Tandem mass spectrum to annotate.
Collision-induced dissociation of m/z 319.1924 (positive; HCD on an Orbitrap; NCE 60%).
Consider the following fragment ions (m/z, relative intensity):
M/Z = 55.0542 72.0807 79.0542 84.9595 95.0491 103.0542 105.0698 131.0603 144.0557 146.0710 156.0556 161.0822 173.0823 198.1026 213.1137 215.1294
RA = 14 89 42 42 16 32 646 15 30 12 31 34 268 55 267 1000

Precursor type [M+H]+; M(neutral) = 319.1924 - 1.0073 = 318.1851 Da.
We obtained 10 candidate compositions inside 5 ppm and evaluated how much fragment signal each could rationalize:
C17H23FN4O -1.5 ppm, 98%
C20H22N4 +2.1 ppm, 98%
C10H20F2N10 +3.4 ppm, 83%
C19H27ClN2 -3.6 ppm, 32%
C12H26N6O2S +4.2 ppm, 31%
Candidate C20H22N4 preferred (+2.1 ppm, RDBE 12); candidates such as C17H23FN4O achieve the same coverage only with more heteroatom kinds.
Interpreting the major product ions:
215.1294 C12H15N4+, loss of C8H8
213.1137 C12H13N4+, loss of C8H10
198.1026 C12H12N3+, loss of C8H11N
173.0823 C9H9N4+, loss of C11H14
105.0698 C8H9+, loss of C12H14N4
79.0542 C6H7+, loss of C14H16N4
72.0807 C4H10N+, loss of C16H13N3
We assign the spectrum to importazole, formula C20H22N4, SMILES CC(Nc1nc(N2CCCC2)nc2ccccc12)c1ccccc1.
Structural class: Organoheterocyclic compounds > Diazanaphthalenes > Benzodiazines
